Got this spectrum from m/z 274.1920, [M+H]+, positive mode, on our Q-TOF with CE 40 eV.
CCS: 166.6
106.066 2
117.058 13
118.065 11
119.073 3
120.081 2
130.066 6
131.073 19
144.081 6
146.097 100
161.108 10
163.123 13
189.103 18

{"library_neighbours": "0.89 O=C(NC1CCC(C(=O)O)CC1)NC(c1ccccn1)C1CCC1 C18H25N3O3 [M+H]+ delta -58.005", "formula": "C16H23N3O", "fragments": "189.103 C11H13N2O+, 163.123 C10H15N2+, 146.097 C10H12N+, 131.073 C9H9N+, 117.058 C8H7N+", "smiles": "N(C(=O)N1CCC(c2ccccn2)CC1)C1CCCC1"}
